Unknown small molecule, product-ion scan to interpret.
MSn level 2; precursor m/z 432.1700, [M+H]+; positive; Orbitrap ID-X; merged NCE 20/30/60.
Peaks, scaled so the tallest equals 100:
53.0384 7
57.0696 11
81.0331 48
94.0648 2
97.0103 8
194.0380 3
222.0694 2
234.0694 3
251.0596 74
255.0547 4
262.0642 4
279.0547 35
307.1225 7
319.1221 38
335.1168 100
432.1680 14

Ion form [M+H]+; neutral M computed as 432.1700 - 1.0073 = 431.1627.
formula_candidates=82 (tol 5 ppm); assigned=C20H25N5O4S; error=0.0 ppm; rdbe=11
Annotated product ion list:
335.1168 C15H19N4O3S+, loss of C5H7NO
319.1221 C15H19N4O2S+, loss of C5H7NO2
307.1225 C14H19N4O2S+, loss of C6H7NO2
279.0547 C11H11N4O3S+, loss of C9H15NO
251.0596 C10H11N4O2S+, loss of C10H15NO2
81.0331 C5H5O+, loss of C15H21N5O3S
57.0696 C4H9+, loss of C16H17N5O4S; butyl cation
Fragmentation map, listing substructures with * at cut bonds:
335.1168 *C(=O)CSc1nc(CC(C)(C)C)nc2c1c(=O)n(C)c(=O)n2C
307.1225 *CSc1nc(CC(C)(C)C)nc2c1c(=O)n(C)c(=O)n2C
279.0547 *Cc1nc(SCC(*)=O)c2c(=O)n(C)c(=O)n(C)c2n1
251.0596 *CSc1nc(C*)nc2c1c(=O)n(C)c(=O)n2C
The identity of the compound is Cn1c(=O)c2c(SCC(=O)NCc3ccco3)nc(CC(C)(C)C)nc2n(C)c1=O, formula C20H25N5O4S.
